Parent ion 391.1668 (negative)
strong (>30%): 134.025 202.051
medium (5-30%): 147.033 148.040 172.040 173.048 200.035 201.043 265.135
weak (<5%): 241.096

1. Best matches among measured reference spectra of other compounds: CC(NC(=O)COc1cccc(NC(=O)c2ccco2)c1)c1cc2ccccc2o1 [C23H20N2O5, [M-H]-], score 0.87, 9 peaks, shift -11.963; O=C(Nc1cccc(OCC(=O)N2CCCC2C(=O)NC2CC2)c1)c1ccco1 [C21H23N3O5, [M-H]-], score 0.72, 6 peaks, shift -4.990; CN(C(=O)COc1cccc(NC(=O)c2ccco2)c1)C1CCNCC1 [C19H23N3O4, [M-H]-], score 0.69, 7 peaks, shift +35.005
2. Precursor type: [M-H]-
3. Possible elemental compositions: C16H24N8O2S (-0.6 ppm), C23H24N2O4 (+1.2 ppm), C12H27ClF2N6O4 (-2.5 ppm), C15H26ClF5N4 (-6.5 ppm); 110 CHNOPSFCl formulas within 10 ppm
4. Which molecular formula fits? C23H24N2O4
5. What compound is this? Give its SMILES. CCC(NC(=O)COc1cccc(NC(=O)c2ccco2)c1)c1ccc(C)cc1
6. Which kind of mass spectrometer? Bruker timsTOF Pro 2
7. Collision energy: 40 eV
8. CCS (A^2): 195.7
